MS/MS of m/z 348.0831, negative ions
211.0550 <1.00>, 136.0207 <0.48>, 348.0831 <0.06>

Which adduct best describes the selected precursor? [M-H]-. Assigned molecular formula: C16H16FN3O3S. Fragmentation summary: 211.0550 C9H11N2O2S-, 136.0207 C7H3FNO-. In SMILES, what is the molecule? C(C(=O)N1CCc2ccc(S(=O)(=O)NC)cc21)c1ncccc1F. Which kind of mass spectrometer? Bruker timsTOF Pro 2. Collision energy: 20 eV. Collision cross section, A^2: 174.9.
